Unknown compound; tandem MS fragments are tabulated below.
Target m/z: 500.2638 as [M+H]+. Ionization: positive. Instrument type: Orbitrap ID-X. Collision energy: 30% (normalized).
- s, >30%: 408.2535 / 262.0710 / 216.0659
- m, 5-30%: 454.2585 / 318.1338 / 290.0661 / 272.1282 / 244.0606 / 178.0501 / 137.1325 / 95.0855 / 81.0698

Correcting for [M+H]+, the parent compound comes out at 500.2638 - 1.0073 = 499.2565 Da.
Formula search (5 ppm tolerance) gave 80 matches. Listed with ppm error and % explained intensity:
C26H39F2NO4S -0.5 ppm, 93%
C28H37NO7 -1.0 ppm, 100%
C21H40ClF2N5O2S +1.2 ppm, 93%
C20H40F2N5O3PS +1.5 ppm, 95%
Fragments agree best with C28H37NO7, which has 11 rings plus double bonds and a -1.0 ppm error.
Annotated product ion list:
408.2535 C26H34NO3+, loss of C2H4O4
318.1338 C17H20NO5+, loss of C11H18O2
290.0661 C14H12NO6+, loss of C14H26O
272.1282 C16H18NO3+, loss of C12H20O4
262.0710 C13H12NO5+, loss of C15H26O2
244.0606 C13H10NO4+, loss of C15H28O3
216.0659 C12H10NO3+, loss of C16H28O4
Explained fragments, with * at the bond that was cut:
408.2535 *CCC(*)N1Cc2c(cc(O)c(CC=C(C)CCC=C(C)CCC=C(C)C)c2O)C1=O
216.0659 *C(C)=CCc1c(O)cc2c(c1O)CN(*)C2=O
What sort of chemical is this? Amino acids, peptides, and analogues
Verdict: CC(C)=CCCC(C)=CCCC(C)=CCc1c(O)cc2c(c1O)CN(C(CCC(=O)O)C(=O)O)C2=O (formula C28H37NO7).
